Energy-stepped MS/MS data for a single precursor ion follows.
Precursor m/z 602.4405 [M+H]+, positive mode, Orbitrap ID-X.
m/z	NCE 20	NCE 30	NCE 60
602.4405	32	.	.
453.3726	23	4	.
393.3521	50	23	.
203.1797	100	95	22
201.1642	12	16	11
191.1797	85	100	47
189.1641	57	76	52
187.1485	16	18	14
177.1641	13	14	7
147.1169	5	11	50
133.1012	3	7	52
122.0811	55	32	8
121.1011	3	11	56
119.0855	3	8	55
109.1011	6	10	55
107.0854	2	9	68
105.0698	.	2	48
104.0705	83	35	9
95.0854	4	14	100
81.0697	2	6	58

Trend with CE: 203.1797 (C15H23+) dominant early, 95.0854 (C7H11+) dominant late.
formula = C36H59NO6
smiles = C=C(C)C1CCC2(C(=O)OCC(N)(CO)CO)CCC3(C)C(CCC4C5(C)CCC(OC(C)=O)C(C)(C)C5CCC43C)C12
